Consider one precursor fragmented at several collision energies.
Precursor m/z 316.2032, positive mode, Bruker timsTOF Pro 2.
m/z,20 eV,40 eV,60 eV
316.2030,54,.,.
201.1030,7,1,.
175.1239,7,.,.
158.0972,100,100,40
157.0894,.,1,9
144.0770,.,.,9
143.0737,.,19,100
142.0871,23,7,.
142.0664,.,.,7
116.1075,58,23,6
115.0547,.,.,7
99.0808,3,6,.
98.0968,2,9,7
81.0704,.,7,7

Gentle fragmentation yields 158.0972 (C11H12N+) as the main ion, while stronger fragmentation makes 143.0737 (C10H9N+) the main ion.
{"adduct": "[M+H]+", "fragments": "158.0972 C11H12N+; 143.0737 C10H9N+; 142.0871 C7H12NO2+; 116.1075 C6H14NO+", "formula": "C18H25N3O2", "smiles": "Cc1ccc2c(CCNC(=O)N3CCC(C)C3CO)c[nH]c2c1"}
